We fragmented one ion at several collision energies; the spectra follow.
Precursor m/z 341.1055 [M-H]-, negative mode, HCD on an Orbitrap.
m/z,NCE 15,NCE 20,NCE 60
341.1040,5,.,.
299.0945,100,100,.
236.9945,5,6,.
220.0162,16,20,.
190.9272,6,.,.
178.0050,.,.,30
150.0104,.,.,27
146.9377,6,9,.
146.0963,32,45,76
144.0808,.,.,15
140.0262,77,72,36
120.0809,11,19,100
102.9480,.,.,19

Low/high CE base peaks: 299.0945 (C17H16ClN2O-) / 120.0809 (C8H10N-).
Fragments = 299.0945 C17H16ClN2O-, 220.0162 C11H7ClNO2-, 178.0050 C9H5ClNO-, 150.0104 C8H5ClN-, 146.0963 C10H12N-, 144.0808 C10H10N-, 140.0262 C7H7ClN-, 120.0809 C8H10N-
Formula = C19H19ClN2O2
Smiles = CCc1ccc(NC2CC(=O)N(c3ccc(Cl)cc3C)C2=O)cc1
